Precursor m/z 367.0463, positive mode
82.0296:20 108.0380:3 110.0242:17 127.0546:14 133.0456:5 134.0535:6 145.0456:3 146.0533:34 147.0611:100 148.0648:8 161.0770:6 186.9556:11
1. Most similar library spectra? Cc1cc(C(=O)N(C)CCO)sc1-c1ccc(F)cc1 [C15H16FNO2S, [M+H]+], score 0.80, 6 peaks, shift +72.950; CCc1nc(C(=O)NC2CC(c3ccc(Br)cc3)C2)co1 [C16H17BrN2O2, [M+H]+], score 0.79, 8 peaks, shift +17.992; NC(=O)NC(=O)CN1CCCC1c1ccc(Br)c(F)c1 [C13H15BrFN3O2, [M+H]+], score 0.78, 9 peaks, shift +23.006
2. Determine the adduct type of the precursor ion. [M+H]+
3. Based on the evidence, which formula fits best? C16H16BrFN2O2
4. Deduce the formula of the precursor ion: C16H17BrFN2O2+
5. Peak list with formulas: 186.9556 C7H5BrF+; 161.0770 C11H10F+; 110.0242 C5H4NO2+
6. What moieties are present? amide; benzene ring; aryl fluoride; aryl bromide
7. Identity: N-[1-(3-bromo-5-fluorophenyl)-2-cyclopropylethyl]-3-methyl-1,2-oxazole-5-carboxamide
8. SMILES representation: Cc1cc(C(=O)NC(CC2CC2)c2cc(F)cc(Br)c2)on1
9. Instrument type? Bruker timsTOF Pro 2
10. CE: 60 eV
